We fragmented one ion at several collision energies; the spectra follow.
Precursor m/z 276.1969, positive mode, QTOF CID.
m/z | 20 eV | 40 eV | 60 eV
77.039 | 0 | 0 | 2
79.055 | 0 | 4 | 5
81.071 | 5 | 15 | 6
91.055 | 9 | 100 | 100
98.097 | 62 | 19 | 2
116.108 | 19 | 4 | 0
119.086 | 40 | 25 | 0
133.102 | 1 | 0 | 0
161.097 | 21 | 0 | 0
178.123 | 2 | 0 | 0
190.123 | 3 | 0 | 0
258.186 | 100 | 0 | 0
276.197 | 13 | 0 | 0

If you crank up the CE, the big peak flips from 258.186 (C17H24NO+) to 91.055 (C7H7+).
ADDUCT	[M+H]+
FRAGMENTS	258.186 C17H24NO+, 161.097 C11H13O+, 119.086 C9H11+, 116.108 C6H14NO+, 98.097 C6H12N+, 91.055 C7H7+, 81.071 C6H9+
FORMULA	C17H25NO2
SMILES	CCC(CC(=O)NCC1CCCC1O)c1ccccc1
